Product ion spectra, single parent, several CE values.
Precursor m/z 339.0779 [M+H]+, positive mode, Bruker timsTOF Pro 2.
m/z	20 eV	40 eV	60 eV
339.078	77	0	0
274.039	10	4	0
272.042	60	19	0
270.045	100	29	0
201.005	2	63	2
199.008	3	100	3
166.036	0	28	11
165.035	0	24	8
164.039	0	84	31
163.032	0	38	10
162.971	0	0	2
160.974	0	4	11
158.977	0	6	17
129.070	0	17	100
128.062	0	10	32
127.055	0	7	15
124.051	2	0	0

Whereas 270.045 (C13H14Cl2NO+) is the most intense fragment under gentle conditions, 129.070 (C10H9+) prevails under harsh ones.
1. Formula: C15H16Cl2N4O
2. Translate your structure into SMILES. O=C(CCn1cncn1)N1CCCC1c1ccc(Cl)c(Cl)c1
